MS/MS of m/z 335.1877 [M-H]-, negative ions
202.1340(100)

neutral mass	336.1950
candidate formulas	C20H24N4O (-0.1 ppm), C12H25F5N4O (+0.4 ppm), C16H29FO6 (+0.5 ppm), C10H22F2N10O (+1.1 ppm); 13 CHNOPSFCl formulas within 5 ppm
formula	C20H24N4O
fragments	202.1340 C12H16N3-
smiles	CCC(C)C(NC(=O)NCc1ccccc1)c1nc2ccccc2[nH]1
instrument	Orbitrap ID-X
collision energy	30% (normalized)
